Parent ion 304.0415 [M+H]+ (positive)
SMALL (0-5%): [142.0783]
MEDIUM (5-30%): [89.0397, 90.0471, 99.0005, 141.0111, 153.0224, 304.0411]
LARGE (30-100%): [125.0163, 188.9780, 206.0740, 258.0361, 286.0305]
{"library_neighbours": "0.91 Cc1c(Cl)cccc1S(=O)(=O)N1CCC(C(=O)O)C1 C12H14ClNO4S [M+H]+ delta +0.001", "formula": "C12H14ClNO4S", "fragments": "258.0361 C11H13ClNO2S+; 188.9780 C7H6ClO2S+; 125.0163 C7H6Cl+", "neutral_losses": "CH2O2 (formic acid (or H2O + CO)) to 258.0361", "rdbe": "6", "smiles": "Cc1ccc(S(=O)(=O)N2CCC(C(=O)O)C2)c(Cl)c1", "name": "1-(2-chloro-4-methylbenzenesulfonyl)pyrrolidine-3-carboxylic acid", "instrument": "Bruker timsTOF Pro 2", "collision_energy": "20/40/60 eV combined", "ccs": "159.2"}
